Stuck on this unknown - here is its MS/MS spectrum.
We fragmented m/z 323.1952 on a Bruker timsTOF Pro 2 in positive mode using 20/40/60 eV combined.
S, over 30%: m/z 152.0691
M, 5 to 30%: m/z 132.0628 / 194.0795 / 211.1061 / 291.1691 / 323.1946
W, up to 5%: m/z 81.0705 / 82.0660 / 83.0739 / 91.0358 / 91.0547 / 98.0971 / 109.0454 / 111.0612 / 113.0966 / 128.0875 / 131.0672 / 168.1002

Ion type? [M+H]+. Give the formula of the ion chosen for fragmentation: C15H26F3N2O2+. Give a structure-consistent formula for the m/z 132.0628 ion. C6H8F2N+. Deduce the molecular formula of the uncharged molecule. C15H25F3N2O2. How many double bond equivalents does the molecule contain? 3. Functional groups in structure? methoxy; urea; pyrrolidine; trifluoromethyl. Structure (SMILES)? COCCC1(CNC(=O)N2CCC(C(F)(F)F)C2(C)C)CC1.
